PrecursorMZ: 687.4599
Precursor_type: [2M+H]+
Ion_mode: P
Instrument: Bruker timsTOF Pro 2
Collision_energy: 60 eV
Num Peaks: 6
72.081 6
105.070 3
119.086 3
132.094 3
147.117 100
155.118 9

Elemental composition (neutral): C20H29N3O2. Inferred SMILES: C1(=O)CC(CNC(=O)NCc2ccc(C(C)(C)C)cc2)CN1C1CC1.
